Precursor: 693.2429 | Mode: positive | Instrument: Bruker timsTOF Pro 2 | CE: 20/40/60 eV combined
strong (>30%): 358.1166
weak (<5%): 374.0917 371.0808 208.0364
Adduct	[2M+Na]+
Formula	C19H17N3O3
Precursor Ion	C38H34N6NaO6+
Smiles	CNC(=O)c1cccc(NC(=O)Cn2ccc3ccccc3c2=O)c1
